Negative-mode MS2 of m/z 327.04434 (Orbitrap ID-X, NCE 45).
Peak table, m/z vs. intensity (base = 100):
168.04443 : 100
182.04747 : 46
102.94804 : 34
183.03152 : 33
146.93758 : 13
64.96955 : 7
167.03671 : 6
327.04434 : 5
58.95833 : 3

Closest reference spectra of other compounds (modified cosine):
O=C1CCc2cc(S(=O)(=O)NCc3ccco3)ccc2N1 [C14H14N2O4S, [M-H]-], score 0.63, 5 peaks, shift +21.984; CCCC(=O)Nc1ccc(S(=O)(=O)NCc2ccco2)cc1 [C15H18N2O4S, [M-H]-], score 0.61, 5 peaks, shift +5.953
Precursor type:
[M-H]-
Which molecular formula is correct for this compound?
C16H12N2O4S
Elucidated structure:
O=C1Nc2ccc(S(=O)(=O)NCc3ccco3)c3cccc1c23
